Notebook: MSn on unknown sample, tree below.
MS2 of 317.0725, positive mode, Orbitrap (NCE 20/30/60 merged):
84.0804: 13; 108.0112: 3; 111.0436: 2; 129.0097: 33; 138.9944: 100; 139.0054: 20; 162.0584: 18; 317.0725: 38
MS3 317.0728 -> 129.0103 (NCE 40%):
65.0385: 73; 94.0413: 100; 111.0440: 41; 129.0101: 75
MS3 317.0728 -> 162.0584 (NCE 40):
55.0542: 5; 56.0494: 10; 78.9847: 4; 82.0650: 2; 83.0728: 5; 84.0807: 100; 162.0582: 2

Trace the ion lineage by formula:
C13H18ClN2O3S+ -(C7H6ClNO)-> C6H12NO2S+
Which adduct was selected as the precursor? [M+H]+
Deduce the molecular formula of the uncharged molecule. C13H17ClN2O3S
Write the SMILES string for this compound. CS(=O)(=O)N1CCCC(NC(=O)c2cccc(Cl)c2)C1
Name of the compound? 3-chloro-N-(1-methylsulfonylpiperidin-3-yl)benzamide
